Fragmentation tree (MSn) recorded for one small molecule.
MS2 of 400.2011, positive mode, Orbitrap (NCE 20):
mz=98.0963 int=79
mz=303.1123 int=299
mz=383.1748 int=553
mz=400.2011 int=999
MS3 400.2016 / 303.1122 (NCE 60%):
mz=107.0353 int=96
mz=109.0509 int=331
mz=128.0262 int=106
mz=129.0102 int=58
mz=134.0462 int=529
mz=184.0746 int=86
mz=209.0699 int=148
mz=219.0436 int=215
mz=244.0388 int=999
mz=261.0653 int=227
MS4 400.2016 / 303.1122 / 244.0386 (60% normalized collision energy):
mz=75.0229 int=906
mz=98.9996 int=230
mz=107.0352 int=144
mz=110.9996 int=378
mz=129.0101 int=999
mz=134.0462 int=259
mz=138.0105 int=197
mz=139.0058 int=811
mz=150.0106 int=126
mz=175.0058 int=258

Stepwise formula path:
C20H27ClN7+, minus C6H11N gives C14H16ClN6+, minus C3H9N gives C11H7ClN5+
- Adduct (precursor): [M+H]+
- Which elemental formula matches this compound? C20H26ClN7
- Candidate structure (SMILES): CC(C)n1cnc2c(Nc3cccc(Cl)c3)nc(NC3CCCCC3N)nc21
